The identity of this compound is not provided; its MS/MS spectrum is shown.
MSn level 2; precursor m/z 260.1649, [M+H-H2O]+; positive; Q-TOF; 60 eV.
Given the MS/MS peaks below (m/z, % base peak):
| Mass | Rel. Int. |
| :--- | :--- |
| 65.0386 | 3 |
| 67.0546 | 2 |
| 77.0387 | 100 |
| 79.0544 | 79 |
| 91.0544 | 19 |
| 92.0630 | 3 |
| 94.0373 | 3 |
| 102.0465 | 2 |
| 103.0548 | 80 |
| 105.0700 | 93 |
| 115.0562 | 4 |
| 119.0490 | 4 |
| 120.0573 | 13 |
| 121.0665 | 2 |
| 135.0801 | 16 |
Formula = C16H23NO3
Smiles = COc1ccccc1C(C)CC(=O)NC1CC(C)(O)C1
